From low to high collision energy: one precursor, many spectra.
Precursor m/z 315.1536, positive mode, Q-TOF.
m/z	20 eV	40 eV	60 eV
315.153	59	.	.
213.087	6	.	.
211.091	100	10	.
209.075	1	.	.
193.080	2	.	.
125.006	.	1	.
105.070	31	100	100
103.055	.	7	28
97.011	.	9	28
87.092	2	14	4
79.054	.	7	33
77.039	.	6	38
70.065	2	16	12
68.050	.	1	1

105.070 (C8H9+) becomes the base peak at high energy, while 211.091 (C10H15N2OS+) holds that role at low energy.
Q: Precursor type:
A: [M+H]+
Q: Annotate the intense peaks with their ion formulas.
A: 211.091 C10H15N2OS+, 105.070 C8H9+, 103.055 C8H7+, 97.011 C5H5S+, 87.092 C4H11N2+, 79.054 C6H7+, 77.039 C6H5+, 70.065 C4H8N+
Q: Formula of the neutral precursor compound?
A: C18H22N2OS
Q: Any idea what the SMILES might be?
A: CC(c1ccccc1)N1CCC(NC(=O)Cc2cccs2)C1
Q: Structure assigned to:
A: N-[1-(1-phenylethyl)pyrrolidin-3-yl]-2-(thiophen-2-yl)acetamide
